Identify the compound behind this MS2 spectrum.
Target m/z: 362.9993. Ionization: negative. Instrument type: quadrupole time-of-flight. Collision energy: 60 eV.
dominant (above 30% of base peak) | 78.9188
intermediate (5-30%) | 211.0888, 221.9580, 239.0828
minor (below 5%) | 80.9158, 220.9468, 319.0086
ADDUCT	[M-H]-
PRECURSOR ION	C15H12BrN2O4-
FRAGMENTS	239.0828 C14H11N2O2-; 221.9580 C9H5BrNO-; 211.0888 C13H11N2O-; 78.9188 Br-
DIAGNOSTIC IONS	78.9188 = bromide
FORMULA	C15H13BrN2O4
SMILES	N1(C(=O)c2cc(=O)c3cc(Br)ccc3[nH]2)CCCC1C(=O)O
NAME	(2R)-1-(6-bromo-4-oxo-1,4-dihydroquinoline-2-carbonyl)pyrrolidine-2-carboxylic acid
